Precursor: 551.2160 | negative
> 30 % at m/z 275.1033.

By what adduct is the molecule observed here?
[2M-H]-
Provide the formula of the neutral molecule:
C14H16N2O4
Instrument:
Bruker timsTOF Pro 2
Which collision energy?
20 eV
Collision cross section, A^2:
223.8
